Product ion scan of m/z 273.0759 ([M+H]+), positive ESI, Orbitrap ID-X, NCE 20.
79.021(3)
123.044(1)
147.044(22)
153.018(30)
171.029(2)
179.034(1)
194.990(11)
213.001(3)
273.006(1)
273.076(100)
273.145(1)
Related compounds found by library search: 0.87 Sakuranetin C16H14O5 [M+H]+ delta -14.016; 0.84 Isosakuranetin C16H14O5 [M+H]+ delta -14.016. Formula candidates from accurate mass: C11H8F4N4 (+0.4 ppm), C15H12O5 (+0.6 ppm), C13H14F2O2S (+1.3 ppm), C9H18Cl2N2O3 (-3.0 ppm); 18 CHNOPSFCl formulas within 5 ppm. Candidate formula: C15H12O5. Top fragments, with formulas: 153.018 C7H5O4+; 147.044 C9H7O2+. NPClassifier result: Shikimates and Phenylpropanoids; Flavonoids; Chalcones. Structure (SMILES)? O=C(C=Cc1ccc(O)cc1)c1c(O)cc(O)cc1O. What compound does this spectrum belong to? naringenin chalcone. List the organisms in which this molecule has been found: Streptomyces venezuelae, Salvia xalapensis and others.
